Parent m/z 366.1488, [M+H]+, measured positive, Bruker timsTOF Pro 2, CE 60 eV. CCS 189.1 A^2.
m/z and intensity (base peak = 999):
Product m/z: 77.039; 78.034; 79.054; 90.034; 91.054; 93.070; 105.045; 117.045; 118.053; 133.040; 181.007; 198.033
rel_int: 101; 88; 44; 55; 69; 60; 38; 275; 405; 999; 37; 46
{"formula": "C17H23N3O4S", "smiles": "CCOC1CC(NS(=O)(=O)c2c[nH]c3ncccc23)C12CCOCC2"}
